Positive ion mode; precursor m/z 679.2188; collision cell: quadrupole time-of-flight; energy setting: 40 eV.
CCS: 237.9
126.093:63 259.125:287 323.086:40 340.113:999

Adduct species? [2M+H]+
Formula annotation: C15H18FN3O3S
Ion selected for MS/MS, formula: C30H37F2N6O6S2+
Top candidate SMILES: CC1(C)NC(=O)CCC1NS(=O)(=O)Cc1ccc(F)cc1C#N
